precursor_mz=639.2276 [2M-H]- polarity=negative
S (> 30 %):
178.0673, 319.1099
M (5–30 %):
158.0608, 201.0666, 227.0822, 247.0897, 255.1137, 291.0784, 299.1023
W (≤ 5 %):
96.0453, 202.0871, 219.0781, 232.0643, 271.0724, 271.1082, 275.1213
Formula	C16H17FN2O4
Precursor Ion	C32H33F2N4O8-
Fragments	319.1099 C16H16FN2O4-; 255.1137 C15H15N2O2-; 227.0822 C13H11N2O2-; 201.0666 C11H9N2O2-; 178.0673 C10H9FNO-
Smiles	O=C(NC1(C(=O)O)CCC1)c1cc(N2CCCC2=O)ccc1F
Instrument	Bruker timsTOF Pro 2
Collision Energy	60 eV
Ccs	239.1
